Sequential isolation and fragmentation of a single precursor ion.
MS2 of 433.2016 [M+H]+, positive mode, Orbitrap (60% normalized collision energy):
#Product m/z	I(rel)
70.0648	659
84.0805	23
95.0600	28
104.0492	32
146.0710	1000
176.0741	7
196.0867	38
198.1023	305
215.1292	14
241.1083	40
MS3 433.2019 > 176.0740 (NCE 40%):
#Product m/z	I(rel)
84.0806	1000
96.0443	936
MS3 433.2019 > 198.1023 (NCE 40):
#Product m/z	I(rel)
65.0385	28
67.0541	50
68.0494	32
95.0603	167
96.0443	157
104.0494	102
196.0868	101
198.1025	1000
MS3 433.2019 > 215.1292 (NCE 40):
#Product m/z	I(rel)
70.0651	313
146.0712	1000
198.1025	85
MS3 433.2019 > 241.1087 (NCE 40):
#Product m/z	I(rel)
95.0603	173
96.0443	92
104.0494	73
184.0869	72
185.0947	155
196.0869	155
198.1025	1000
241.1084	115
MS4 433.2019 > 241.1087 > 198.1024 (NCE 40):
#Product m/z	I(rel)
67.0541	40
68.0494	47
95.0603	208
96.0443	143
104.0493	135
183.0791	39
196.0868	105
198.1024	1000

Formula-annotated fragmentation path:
C20H29N6O3S+ -(C13H15N5O)-> C7H14NO2S+
C20H29N6O3S+ -(C8H17N3O3S)-> C12H12N3+
C20H29N6O3S+ -(C8H14N2O3S)-> C12H15N4+
C20H29N6O3S+ -(C7H16N2O2S)-> C13H13N4O+ -(CHNO)-> C12H12N3+
Question: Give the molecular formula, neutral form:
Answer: C20H28N6O3S
Question: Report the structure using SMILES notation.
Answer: CCS(=O)(=O)N1CCC(NC(=O)N2CCCC2c2nc(-c3ccccc3)n[nH]2)CC1
